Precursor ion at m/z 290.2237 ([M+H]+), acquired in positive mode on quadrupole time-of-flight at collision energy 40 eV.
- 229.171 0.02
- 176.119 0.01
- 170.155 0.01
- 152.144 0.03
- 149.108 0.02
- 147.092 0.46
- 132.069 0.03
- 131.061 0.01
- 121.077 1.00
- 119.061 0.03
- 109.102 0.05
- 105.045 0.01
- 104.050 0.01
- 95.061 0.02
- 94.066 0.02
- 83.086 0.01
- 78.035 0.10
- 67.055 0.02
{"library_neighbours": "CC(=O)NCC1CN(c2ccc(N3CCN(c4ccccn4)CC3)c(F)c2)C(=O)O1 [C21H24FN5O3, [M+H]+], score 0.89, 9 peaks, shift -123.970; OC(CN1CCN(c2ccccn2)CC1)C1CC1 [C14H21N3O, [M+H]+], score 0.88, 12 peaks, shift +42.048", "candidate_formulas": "C15H32NO2P (-2.2 ppm), C17H27N3O (+3.5 ppm), C14H31N3OS (-8.2 ppm), C10H24FN9 (+8.8 ppm); 6 CHNOPSFCl formulas within 10 ppm", "formula": "C17H27N3O", "precursor_ion": "C17H28N3O+", "fragments": "147.092 C9H11N2+, 121.077 C7H9N2+, 119.061 C7H7N2+, 109.102 C8H13+, 78.035 C5H4N+", "rdbe": "6", "smiles": "OC(CN1CCN(c2ccccn2)CC1)C1CCCCC1"}
